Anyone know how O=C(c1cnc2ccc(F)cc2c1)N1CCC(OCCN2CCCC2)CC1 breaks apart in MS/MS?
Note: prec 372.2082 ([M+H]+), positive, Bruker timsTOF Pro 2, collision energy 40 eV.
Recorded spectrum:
{"mz": 98.0968, "i": 24} {"mz": 116.1077, "i": 5} {"mz": 146.0408, "i": 13} {"mz": 174.0356, "i": 100} {"mz": 176.0515, "i": 4} {"mz": 257.1097, "i": 8} {"mz": 372.2073, "i": 12}
CCS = 189.6
